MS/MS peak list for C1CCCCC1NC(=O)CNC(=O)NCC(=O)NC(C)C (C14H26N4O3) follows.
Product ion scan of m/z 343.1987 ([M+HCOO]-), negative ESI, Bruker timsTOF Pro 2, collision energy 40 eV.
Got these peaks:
155.119 (100) 115.087 (39) 181.098 (26) 141.066 (26)
CCS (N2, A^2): 182.7
